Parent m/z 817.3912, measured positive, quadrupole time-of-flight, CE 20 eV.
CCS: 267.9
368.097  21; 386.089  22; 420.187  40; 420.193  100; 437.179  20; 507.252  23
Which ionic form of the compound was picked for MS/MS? [2M+Na]+. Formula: C20H24FN7O.
